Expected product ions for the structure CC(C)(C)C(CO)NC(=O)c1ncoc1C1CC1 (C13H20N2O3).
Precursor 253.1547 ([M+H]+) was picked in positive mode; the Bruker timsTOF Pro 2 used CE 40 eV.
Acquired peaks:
<p m="136.0402" h="100"/> C7H6NO2+ / <p m="108.0451" h="80"/> C6H6NO+ / <p m="80.0500" h="27"/> C5H6N+ /
<p m="94.0292" h="5"/> C5H4NO+ / <p m="135.0560" h="4"/> C7H7N2O+ / <p m="78.0342" h="3"/> C5H4N+ /
<p m="81.0342" h="3"/> C5H5O+
Ion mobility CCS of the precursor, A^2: 159.3
